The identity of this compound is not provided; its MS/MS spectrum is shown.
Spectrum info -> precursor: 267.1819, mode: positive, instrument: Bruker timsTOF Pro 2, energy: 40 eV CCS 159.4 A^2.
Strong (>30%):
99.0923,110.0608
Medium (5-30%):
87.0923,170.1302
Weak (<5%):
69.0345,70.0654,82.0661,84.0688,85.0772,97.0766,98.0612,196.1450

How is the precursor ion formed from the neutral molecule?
[M+H]+
Neutral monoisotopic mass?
266.1743
Major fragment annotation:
196.1450 C10H18N3O+, 170.1302 C8H16N3O+, 110.0608 C6H8NO+, 99.0923 C5H11N2+, 87.0923 C4H11N2+
Neutral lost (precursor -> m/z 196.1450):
C3H5NO
Formula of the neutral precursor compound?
C13H22N4O2
How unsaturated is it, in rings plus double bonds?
5
Proposed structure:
Cc1nc(CN2CCN(C(=O)C(C)N)CC2)oc1C
